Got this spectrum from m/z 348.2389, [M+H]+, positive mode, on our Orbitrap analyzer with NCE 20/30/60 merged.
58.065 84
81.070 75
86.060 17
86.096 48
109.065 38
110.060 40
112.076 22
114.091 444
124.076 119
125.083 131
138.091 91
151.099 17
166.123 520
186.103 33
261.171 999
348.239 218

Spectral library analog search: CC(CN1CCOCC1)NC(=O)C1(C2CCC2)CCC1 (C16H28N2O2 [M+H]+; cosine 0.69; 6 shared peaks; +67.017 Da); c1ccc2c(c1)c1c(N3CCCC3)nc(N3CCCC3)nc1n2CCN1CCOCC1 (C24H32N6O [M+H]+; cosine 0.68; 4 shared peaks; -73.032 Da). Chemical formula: C18H29N5O2. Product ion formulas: 261.171 C14H21N4O+, 166.123 C10H16NO+, 138.091 C8H12NO+, 125.083 C7H11NO+, 124.076 C7H10NO+, 114.091 C6H12NO+, 81.070 C6H9+, 58.065 C3H8N+. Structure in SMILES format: CN(CCN1CCOCC1)C(=O)C1CCC(Nc2cnccn2)CC1.
